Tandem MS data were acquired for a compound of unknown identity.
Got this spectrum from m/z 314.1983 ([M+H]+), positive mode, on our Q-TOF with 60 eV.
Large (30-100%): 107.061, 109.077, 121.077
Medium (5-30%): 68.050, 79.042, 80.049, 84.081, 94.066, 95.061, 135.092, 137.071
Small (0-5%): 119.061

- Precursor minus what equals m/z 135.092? C9H13N3O
- Neutral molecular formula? C17H23N5O
- Which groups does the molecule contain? amide, pyridine, pyrazole
- Write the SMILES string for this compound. c1(N2CCCN(C(=O)Cc3c(C)n[nH]c3C)CC2)ccncc1
